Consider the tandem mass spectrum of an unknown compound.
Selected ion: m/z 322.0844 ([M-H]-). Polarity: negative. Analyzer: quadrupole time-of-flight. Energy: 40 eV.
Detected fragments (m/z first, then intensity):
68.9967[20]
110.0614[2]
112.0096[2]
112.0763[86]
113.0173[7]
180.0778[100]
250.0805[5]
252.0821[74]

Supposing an [M-H]- ion, M works out to 322.0844 + 1.0073 = 323.0917 Da.
Accurate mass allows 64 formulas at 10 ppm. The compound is C12H16F3N3O2S (+0.4 ppm, 5 rings plus double bonds).
Identify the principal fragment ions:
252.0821 C11H14N3O2S-, loss of CHF3
112.0763 C6H10NO-, loss of C6H5F3N2OS
68.9967 CF3-, loss of C11H15N3O2S
Fragment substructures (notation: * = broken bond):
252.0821 *C(O)C1CCN(C(=O)Nc2ncc(C)s2)CC1
68.9967 *C(F)(F)F
Compound: N-(5-methyl-1,3-thiazol-2-yl)-4-(2,2,2-trifluoro-1-hydroxyethyl)piperidine-1-carboxamide. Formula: C12H16F3N3O2S. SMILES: Cc1cnc(NC(=O)N2CCC(C(O)C(F)(F)F)CC2)s1.
